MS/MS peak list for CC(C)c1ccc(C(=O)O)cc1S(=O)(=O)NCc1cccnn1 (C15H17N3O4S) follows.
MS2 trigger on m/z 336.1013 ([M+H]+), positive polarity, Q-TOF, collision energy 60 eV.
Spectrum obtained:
Peak | m/z | height | Annotation
---: | ---: | ---: | ---:
1 | 77.039 | 27 | C6H5+
2 | 79.054 | 9 | C6H7+
3 | 91.055 | 87 | C7H7+
4 | 107.050 | 84 | 
5 | 115.055 | 100 | C9H7+
6 | 117.069 | 9 | C9H9+
7 | 121.011 | 9 | 
8 | 134.019 | 10 | 
9 | 135.027 | 16 | C8H7S+
10 | 135.045 | 20 | 
11 | 147.027 | 12 | 
12 | 149.006 | 16 | 
13 | 166.009 | 10 | 
14 | 191.017 | 23 | C10H7O2S+
Collision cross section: 178.1
